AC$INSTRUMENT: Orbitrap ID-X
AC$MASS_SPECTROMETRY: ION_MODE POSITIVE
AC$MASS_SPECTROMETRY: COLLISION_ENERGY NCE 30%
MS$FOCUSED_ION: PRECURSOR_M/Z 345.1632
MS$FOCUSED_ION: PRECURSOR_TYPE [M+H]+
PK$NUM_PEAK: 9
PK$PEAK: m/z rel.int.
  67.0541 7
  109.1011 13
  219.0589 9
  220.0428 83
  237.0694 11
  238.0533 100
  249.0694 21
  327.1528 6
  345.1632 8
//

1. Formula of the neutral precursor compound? C19H24N2O2S
2. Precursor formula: C19H25N2O2S+
3. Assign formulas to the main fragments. 327.1528 C19H23N2OS+; 249.0694 C12H13N2O2S+; 237.0694 C11H13N2O2S+; 220.0428 C11H10NO2S+; 219.0589 C11H11N2OS+; 109.1011 C8H13+; 67.0541 C5H7+
4. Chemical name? N-[2-(CYCLOHEX-1-EN-1-YL)ETHYL]-5-ETHYL-2-METHYL-4-OXO-4H,5H-THIENO[3,2-C]PYRIDINE-3-CARBOXAMIDE
5. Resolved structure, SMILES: CCn1ccc2sc(C)c(C(=O)NCCC3=CCCCC3)c2c1=O
